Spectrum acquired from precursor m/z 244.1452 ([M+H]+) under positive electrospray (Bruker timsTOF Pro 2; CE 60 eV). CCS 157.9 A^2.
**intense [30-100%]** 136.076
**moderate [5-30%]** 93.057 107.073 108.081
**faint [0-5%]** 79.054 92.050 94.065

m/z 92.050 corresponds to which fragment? C6H6N+. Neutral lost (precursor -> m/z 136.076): C6H8N2. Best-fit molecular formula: C14H17N3O. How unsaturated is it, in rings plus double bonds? 8. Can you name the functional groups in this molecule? amide, pyridine. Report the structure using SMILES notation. c1c(C(=O)Nc2cccc(C)n2)c(C)n(C)c1C.
